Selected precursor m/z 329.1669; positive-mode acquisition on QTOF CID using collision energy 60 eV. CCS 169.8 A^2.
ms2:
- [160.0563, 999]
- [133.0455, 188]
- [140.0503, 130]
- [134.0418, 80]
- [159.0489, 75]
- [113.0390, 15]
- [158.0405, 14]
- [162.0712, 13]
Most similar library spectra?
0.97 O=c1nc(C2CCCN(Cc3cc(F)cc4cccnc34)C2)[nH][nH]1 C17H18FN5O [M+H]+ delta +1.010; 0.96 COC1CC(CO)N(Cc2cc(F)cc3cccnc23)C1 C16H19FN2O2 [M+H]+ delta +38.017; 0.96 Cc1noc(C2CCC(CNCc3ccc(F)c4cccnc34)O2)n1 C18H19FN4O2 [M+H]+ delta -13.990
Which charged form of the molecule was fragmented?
[M+H]+
Which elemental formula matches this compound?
C19H21FN2O2
Assign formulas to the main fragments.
160.0563 C10H7FN+; 159.0489 C10H6FN+
Translate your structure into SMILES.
c1ccc2cc(F)cc(CN3C(C(=O)O)CC4CCCCC43)c2n1
